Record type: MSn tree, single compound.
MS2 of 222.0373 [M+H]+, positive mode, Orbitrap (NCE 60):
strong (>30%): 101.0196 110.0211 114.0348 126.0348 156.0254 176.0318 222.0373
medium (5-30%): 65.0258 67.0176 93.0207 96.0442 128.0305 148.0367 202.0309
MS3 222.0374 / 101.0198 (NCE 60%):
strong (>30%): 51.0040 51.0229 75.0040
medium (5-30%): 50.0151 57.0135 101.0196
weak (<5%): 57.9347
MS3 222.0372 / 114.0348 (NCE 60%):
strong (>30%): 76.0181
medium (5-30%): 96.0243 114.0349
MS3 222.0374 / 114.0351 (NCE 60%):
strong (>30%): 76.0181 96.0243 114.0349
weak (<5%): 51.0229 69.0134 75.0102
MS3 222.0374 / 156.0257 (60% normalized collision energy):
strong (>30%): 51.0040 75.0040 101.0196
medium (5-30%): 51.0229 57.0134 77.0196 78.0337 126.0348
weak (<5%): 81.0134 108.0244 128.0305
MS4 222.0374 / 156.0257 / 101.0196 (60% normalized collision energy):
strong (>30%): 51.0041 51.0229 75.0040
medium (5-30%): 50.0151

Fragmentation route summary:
C8H7F3NO3+, minus CH3FO2 gives C7H4F2NO+, minus C2HNO gives C5H3F2+
Q: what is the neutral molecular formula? C8H6F3NO3. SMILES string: n1(CC(F)(F)F)cccc(C(=O)O)c1=O. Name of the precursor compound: 2-Oxo-1-(2,2,2-trifluoroethyl)-1,2-dihydropyridine-3-carboxylic acid.
